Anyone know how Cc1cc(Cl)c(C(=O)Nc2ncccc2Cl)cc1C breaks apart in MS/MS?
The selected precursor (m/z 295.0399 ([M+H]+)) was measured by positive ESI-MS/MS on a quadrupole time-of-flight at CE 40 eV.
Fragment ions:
[77.039]=0.043,[103.055]=0.127,[104.062]=0.044,[111.996]=0.021,[139.031]=0.277,[167.027]=1.000
